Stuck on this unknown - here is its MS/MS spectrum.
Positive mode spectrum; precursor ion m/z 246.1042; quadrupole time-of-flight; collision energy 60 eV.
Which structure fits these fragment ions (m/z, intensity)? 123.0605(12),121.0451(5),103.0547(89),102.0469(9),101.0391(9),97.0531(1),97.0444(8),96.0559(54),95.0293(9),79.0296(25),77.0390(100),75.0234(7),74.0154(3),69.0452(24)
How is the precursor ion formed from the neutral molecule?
[M+H]+
Calc. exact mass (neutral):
245.0964
What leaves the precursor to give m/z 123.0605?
C5H5N3O
Diagnostic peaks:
77.0390 = phenyl
Determine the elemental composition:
C13H12FN3O
Unsaturation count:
9
Name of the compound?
2-(3-fluorophenyl)-N-(pyrazin-2-yl)propanamide
Connectivity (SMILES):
CC(C(=O)Nc1cnccn1)c1cccc(F)c1
